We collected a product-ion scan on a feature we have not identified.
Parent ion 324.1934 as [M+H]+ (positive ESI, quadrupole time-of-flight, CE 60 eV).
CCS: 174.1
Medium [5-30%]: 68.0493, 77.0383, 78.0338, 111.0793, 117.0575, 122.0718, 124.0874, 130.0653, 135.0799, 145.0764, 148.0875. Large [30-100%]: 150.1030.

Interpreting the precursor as [M+H]+ gives M = 324.1934 - 1.0073, i.e. 323.1861 Da.
Only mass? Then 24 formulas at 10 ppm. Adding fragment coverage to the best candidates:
C17H21N7 +0.9 ppm, 100%
C14H22FN7O -2.7 ppm, 100%
C16H26ClN5 -4.8 ppm, 100%
C16H25N3O4 +5.0 ppm, 100%
C14H25N7S -9.6 ppm, 100%
Result: C17H21N7 (+0.9 ppm, RDBE 11). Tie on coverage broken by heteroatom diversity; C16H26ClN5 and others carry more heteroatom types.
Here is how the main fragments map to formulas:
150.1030 C8H12N3+, loss of C9H10N4
148.0875 C8H10N3+, loss of C9H12N4
135.0799 C7H9N3+, loss of C10H13N4
77.0383 C6H5+, loss of C11H17N7; phenyl
68.0493 C4H6N+, loss of C13H16N6
Our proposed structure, CCc1nc2n(n1)CC(NCc1cn(-c3ccccc3)nn1)CC2, matches the formula C17H21N7.
